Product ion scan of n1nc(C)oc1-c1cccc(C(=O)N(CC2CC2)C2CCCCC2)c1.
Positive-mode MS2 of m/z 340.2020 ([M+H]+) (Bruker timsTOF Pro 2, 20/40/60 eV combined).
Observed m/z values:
Major	187.0507 204.0773 258.1241 340.2019
Moderate	90.0339 118.0290 159.0558 161.0713
